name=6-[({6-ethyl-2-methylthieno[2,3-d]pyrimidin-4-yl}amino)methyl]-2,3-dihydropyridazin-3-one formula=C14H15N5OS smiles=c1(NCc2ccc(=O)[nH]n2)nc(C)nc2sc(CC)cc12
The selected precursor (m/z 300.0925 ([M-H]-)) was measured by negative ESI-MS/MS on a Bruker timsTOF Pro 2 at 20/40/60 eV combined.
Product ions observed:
Tall (above 30% of base peak) at m/z 177.0370 192.0602 300.0927.
Medium (5-30%) at m/z 176.0287.
Short (below 5%) at m/z 124.0217 202.0326 217.0551 219.0713 273.0819.
